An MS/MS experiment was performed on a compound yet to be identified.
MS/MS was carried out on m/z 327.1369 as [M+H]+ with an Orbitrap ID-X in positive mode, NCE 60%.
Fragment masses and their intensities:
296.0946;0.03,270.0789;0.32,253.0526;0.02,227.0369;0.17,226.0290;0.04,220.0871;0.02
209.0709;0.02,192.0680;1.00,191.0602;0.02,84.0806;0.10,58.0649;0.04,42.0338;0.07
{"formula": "C18H19ClN4", "name": "clozapine", "smiles": "CN1CCN(C2=Nc3cc(Cl)ccc3Nc3ccccc32)CC1"}
